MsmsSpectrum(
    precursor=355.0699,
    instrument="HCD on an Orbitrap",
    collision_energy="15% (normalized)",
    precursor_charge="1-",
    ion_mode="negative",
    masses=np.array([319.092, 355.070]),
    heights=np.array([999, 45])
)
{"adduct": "[M+Cl]-", "candidate_formulas": "C11H12F4N6O (-1.2 ppm), C14H11F3N6 (+2.4 ppm), C8H22ClN4O5P (-3.5 ppm), C9H22Cl2N4O4 (-4.1 ppm); 33 CHNOPSFCl formulas within 5 ppm", "formula": "C14H11F3N6", "rdbe": "11", "smiles": "C(F)(F)(F)c1cccc(CNc2cc(-n3cncn3)ncn2)c1", "name": "6-(1H-1,2,4-triazol-1-yl)-N-{[3-(trifluoromethyl)phenyl]methyl}pyrimidin-4-amine"}
